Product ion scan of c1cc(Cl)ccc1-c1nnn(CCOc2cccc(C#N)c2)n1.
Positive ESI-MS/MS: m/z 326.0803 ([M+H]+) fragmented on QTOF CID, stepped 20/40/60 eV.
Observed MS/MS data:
- DOMINANT: 91.054 [C7H7+] / 102.034 [C7H4N+] / 116.050 [C8H6N+] / 118.065 [C8H8N+] / 146.060 [C9H8NO+] / 181.028 [C7H6ClN4+] / 326.080 [C16H13ClN5O+]
- INTERMEDIATE: 138.011
